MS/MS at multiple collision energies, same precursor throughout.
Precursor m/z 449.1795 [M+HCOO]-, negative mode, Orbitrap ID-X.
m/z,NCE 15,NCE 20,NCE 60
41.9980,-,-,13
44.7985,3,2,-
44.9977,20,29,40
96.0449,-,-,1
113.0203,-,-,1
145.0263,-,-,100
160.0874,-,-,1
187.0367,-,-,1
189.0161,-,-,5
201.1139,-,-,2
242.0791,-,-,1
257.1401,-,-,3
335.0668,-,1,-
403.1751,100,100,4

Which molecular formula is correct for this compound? C21H23F3N4O
Top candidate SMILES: O=C(NC1CCN(c2cc3c(nn2)CCCC3)CC1)c1cccc(C(F)(F)F)c1
